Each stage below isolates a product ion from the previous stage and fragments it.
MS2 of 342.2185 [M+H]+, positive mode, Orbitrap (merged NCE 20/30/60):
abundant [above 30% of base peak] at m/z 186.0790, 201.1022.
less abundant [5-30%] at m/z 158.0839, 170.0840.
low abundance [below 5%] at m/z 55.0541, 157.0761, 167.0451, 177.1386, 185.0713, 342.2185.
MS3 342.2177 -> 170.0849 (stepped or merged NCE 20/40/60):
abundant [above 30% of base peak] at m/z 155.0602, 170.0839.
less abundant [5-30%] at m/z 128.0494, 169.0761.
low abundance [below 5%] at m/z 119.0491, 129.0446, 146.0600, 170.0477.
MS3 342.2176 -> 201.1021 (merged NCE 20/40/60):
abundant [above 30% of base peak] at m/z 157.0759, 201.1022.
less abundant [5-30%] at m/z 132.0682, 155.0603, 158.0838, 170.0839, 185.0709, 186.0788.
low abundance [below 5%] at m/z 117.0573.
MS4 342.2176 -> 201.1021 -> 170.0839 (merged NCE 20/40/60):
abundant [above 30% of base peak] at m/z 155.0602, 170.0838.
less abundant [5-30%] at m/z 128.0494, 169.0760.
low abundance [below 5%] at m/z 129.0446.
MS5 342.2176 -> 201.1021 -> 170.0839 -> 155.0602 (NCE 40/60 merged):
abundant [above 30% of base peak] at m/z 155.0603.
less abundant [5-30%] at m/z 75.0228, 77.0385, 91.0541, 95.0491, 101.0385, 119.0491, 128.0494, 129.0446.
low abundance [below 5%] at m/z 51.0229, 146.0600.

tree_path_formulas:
C20H28N3O2+ -(C9H18NO2)-> C11H10N2+
C20H28N3O2+ -(C8H15NO)-> C12H13N2O+ -(CH3O)-> C11H10N2+ -(CH3)-> C10H7N2+
FORMULA	C20H27N3O2
NAME	N-[(4-methoxyphenyl)(1-methyl-1H-imidazol-2-yl)methyl]cycloheptanecarboxamide
SMILES	COc1ccc(C(NC(=O)C2CCCCCC2)c2nccn2C)cc1
